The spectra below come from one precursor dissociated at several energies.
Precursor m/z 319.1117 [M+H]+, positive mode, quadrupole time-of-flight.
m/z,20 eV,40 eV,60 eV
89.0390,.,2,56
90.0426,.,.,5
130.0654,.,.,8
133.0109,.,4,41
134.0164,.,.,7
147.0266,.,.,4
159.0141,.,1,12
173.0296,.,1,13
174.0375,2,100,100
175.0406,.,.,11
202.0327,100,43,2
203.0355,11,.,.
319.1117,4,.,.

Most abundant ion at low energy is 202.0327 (C11H8NOS+); at high energy it is 174.0375 (C10H8NS+).
Fragments	202.0327 C11H8NOS+; 174.0375 C10H8NS+; 173.0296 C10H7NS+; 159.0141 C9H5NS+; 89.0390 C7H5+
Formula	C16H18N2O3S
Smiles	COC(=O)C(C)N(C)C(=O)c1cccc(-c2csc(C)n2)c1
